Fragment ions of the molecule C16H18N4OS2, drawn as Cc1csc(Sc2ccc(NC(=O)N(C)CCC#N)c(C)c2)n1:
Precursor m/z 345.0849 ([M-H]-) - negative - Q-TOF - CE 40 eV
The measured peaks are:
mz,intensity,formula
98.0075,999,C4H4NS-
131.0616,42,C8H7N2-
137.0300,35,C7H7NS-
163.0330,47,C8H7N2S-
220.0148,76,C10H8N2S2-
235.0371,461,C11H11N2S2-
